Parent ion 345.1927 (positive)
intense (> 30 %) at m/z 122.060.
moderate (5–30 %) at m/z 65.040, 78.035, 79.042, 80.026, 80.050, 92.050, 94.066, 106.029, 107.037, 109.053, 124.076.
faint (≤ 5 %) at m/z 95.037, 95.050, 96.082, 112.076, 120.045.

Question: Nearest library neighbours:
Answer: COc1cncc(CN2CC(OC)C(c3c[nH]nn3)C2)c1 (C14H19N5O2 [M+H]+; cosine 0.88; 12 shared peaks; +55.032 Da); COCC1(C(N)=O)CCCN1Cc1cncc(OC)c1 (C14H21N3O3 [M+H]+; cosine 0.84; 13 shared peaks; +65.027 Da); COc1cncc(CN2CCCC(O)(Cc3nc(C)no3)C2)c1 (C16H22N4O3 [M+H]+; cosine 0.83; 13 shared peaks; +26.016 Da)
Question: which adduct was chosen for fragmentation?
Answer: [M+H]+
Question: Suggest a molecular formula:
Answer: C18H24N4O3
Question: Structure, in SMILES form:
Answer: COc1cncc(CN2CCCC(O)(Cc3nc(C4CC4)no3)C2)c1
Question: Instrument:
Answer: Bruker timsTOF Pro 2
Question: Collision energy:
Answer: 60 eV
Question: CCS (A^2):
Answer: 182.2
